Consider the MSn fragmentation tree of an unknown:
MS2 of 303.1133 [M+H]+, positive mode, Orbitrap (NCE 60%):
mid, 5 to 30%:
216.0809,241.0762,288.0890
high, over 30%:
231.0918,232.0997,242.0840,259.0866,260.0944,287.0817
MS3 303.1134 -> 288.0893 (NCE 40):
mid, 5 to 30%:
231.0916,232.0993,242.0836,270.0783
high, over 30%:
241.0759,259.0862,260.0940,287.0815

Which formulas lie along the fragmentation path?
C19H15N2O2+ -(CH3)-> C18H12N2O2+
FORMULA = C19H14N2O2
NAME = 4-(2-furyl)-2-methoxy-5,6-dihydrobenzo[h]quinoline-3-carbonitrile
SMILES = COc1nc2c(c(-c3ccco3)c1C#N)CCc1ccccc1-2
